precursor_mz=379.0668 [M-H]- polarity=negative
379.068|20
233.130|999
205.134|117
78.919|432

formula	C17H21BrN2O3
precursor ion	C17H20BrN2O3-
diagnostic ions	78.919 = bromide
smiles	O=C(CNC(=O)c1ccc(Br)o1)NC12CC3CC(CC(C3)C1)C2
name	N-(adamantan-1-yl)-2-[(5-bromofuran-2-yl)formamido]acetamide
instrument	Bruker timsTOF Pro 2
collision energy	40 eV
ccs	188.3
